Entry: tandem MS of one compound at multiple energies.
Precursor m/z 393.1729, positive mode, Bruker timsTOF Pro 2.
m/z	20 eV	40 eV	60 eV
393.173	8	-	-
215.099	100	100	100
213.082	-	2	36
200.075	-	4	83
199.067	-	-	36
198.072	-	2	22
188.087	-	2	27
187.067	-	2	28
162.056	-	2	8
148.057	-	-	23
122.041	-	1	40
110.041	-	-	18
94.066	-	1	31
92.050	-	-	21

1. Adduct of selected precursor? [M+H]+
2. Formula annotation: C22H21FN4O2
3. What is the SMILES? CC(=O)Nc1cccc(C(=O)NC2CCCc3c2cnn3-c2ccccc2F)c1
